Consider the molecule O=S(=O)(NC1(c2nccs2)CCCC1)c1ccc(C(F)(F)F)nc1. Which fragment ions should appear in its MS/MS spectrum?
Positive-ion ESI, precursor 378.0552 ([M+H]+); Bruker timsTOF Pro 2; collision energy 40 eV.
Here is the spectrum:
strong (>30%): 152.054
medium (5-30%): 86.007 124.022 [C6H6NS+]
weak (<5%): 150.038 [C8H8NS+]
